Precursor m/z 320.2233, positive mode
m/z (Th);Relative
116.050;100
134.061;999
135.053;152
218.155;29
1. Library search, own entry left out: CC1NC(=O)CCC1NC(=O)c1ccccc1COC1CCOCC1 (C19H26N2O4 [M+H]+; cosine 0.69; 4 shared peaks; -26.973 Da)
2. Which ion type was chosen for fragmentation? [M+H]+
3. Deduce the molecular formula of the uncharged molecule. C19H29NO3
4. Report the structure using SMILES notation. CC(NC(=O)c1ccccc1COC1CCOCC1)C(C)(C)C
5. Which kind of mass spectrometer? Bruker timsTOF Pro 2
6. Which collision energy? 40 eV
